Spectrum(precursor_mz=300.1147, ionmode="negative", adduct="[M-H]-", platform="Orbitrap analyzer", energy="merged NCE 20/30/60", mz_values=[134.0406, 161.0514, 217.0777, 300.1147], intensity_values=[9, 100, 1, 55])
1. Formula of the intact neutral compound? C16H16FN3O2
2. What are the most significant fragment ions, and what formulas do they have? 161.0514 C9H6FN2-
3. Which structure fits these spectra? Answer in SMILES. C1(=O)CCC(C(C)C(=O)Nc2cnc3c(F)cccc3c2)N1
